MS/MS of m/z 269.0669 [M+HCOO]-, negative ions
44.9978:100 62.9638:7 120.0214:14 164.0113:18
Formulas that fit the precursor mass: C7H8F4N4 (+0.8 ppm), C11H12O5 (+1.0 ppm), C12H16S2 (-2.9 ppm), C8H13FO6 (-4.1 ppm), C6H13ClN4O3 (+4.8 ppm); 7 CHNOPSFCl formulas within 5 ppm
Which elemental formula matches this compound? C11H12O5
What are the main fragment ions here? 164.0113 C8H4O4-, 120.0214 C7H4O2-, 44.9978 CHO2-
If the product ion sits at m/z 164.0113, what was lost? C4H9O3
Equivalents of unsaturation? 6
What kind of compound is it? Benzopyrans / 2-benzopyrans
Give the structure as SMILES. COc1cc(O)c2c(c1)C(O)C(C)OC2=O
So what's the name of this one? 4,8-dihydroxy-6-methoxy-3-methyl-3,4-dihydro-1h-isochromen-1-one
Instrument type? Orbitrap ID-X
Energy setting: NCE 60
